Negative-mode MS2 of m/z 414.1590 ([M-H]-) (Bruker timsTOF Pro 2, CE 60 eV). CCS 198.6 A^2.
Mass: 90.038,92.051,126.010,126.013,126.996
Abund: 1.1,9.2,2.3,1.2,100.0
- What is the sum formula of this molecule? C22H26ClN3O3
- What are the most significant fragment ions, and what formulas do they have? 126.996 C6H4ClO-; 92.051 C6H6N-
- In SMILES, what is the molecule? CC(Oc1ccccc1Cl)C(=O)NC1CCN(CC(=O)Nc2ccccc2)CC1
